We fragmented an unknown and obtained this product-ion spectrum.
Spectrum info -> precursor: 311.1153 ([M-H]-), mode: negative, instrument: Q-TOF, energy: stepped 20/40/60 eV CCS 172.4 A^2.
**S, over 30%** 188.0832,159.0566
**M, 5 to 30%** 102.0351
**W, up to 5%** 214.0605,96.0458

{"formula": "C16H16N4O3", "smiles": "Cn1c(CNC(=O)NCc2ccco2)nc2ccccc2c1=O"}
